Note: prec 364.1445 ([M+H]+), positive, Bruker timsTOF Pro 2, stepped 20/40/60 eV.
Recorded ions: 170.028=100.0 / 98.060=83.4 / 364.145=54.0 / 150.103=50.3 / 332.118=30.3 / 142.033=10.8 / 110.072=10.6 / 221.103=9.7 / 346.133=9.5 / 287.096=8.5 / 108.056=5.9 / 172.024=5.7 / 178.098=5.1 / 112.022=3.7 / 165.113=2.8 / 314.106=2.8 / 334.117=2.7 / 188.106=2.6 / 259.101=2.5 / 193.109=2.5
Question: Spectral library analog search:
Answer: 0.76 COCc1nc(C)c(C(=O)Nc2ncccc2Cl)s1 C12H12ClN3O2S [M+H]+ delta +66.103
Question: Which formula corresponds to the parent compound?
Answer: C16H21N5O3S
Question: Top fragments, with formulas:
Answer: 170.028 C7H8NO2S+, 150.103 C8H12N3+, 98.060 C5H8NO+
Question: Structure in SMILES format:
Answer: COCc1nc(C)c(C(=O)NC2CCCN(c3ccn(C)n3)C2=O)s1
